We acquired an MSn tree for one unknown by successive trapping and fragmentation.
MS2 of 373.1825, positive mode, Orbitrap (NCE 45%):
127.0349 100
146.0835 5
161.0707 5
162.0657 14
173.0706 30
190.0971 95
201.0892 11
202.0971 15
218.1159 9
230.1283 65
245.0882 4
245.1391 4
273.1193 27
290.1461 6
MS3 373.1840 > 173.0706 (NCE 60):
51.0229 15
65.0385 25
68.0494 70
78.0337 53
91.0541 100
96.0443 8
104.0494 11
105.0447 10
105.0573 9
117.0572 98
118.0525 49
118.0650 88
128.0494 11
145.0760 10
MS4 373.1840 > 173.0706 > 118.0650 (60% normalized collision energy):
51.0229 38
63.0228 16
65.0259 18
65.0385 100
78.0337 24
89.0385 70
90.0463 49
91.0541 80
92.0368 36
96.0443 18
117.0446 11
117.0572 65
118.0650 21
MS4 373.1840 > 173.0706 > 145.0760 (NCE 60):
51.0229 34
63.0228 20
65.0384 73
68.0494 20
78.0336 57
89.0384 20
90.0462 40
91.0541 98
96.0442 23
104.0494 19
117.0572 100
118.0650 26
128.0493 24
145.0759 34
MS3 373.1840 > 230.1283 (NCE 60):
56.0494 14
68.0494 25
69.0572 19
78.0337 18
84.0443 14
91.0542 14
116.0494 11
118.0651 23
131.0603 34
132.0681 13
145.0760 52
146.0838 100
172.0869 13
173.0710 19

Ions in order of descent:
C20H23F2N4O+ -(C10H14F2N2)-> C10H9N2O+ -(C2HNO)-> C8H8N+
C20H23F2N4O+ -(C10H14F2N2)-> C10H9N2O+ -(CO)-> C9H9N2+
C20H23F2N4O+ -(C7H7F2N)-> C13H16N3O+
Q: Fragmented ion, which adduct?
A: [M+H]+
Q: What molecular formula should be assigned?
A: C20H22F2N4O
Q: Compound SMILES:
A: O=C(NC1CC1)c1ccc(N2CCC(NCc3ccc(F)c(F)c3)C2)nc1
Q: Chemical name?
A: N-CYCLOPROPYL-6-(3-{[(3,4-DIFLUOROPHENYL)METHYL]AMINO}PYRROLIDIN-1-YL)PYRIDINE-3-CARBOXAMIDE
